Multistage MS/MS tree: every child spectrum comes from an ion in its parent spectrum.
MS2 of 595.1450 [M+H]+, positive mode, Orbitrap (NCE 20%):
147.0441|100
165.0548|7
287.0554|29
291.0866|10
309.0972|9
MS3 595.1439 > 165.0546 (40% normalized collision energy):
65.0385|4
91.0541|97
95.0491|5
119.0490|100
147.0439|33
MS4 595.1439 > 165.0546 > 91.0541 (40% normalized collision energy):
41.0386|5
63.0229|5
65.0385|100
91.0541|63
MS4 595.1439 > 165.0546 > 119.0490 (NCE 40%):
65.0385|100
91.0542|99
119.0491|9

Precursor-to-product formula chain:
C30H27O13+ -(C21H18O10)-> C9H9O3+ -(C2H2O3)-> C7H7+
C30H27O13+ -(C21H18O10)-> C9H9O3+ -(CH2O2)-> C8H7O+
Q: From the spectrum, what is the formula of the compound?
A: C30H26O13
Q: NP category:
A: Shikimates and Phenylpropanoids > Flavonoids
Q: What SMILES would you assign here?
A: C1(O)C(O)C(COC(=O)C=Cc2ccc(O)cc2)OC(Oc2c(-c3ccc(O)cc3)oc3cc(O)cc(O)c3c2=O)C1O
Q: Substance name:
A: Tiliroside
